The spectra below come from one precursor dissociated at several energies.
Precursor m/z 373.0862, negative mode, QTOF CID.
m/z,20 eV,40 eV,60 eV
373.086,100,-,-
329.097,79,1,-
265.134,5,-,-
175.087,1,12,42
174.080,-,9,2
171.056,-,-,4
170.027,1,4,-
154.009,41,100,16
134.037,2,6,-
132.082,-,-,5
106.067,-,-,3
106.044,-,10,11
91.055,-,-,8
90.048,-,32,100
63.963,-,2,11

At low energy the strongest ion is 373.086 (C18H17N2O5S-), but at high energy 90.048 (C7H6-) outgrows it.
Adduct: [M-H]-
Formula: C18H18N2O5S
Smiles: Cc1ccc(S(=O)(=O)N2CCCc3cc(C(N)=O)ccc32)cc1C(=O)O
